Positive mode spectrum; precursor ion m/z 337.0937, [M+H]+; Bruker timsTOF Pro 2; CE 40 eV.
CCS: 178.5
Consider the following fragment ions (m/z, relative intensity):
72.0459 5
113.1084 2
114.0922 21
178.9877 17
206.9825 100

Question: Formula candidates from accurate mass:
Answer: C14H16ClF3N2O2 (+3.5 ppm), C11H22F2O5S2 (-3.7 ppm), C14H13F5N2O2 (-9.8 ppm); 94 CHNOPSFCl formulas within 10 ppm
Question: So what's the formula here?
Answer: C14H16ClF3N2O2
Question: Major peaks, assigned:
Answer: 206.9825 C8H3ClF3O+, 178.9877 C7H3ClF3+, 114.0922 C6H12NO+, 72.0459 C3H6NO+
Question: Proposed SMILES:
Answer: O=C(NCCCC(=O)N(C)C)c1cc(Cl)cc(C(F)(F)F)c1
